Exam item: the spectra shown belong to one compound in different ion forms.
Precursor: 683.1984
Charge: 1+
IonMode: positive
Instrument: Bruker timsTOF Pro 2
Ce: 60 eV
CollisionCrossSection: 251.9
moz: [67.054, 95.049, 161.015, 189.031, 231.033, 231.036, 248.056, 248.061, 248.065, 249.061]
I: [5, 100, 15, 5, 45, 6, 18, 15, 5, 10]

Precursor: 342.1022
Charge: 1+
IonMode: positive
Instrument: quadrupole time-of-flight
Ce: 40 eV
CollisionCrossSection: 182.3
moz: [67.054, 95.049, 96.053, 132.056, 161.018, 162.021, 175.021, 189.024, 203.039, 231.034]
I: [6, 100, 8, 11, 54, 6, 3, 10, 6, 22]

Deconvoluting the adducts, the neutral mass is 341.0956 from 683.1984 as [2M+H]+; 341.0949 from 342.1022 as [M+H]+.
{"formula": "C16H15N5O2S", "fragments": "from the [2M+H]+ precursor, 248.061 C10H10N5OS+, 95.049 C6H7O+, 67.054 C5H7+", "smiles": "CC(NC(=O)CSc1nnc2[nH]c3ccccc3n12)c1ccco1"}
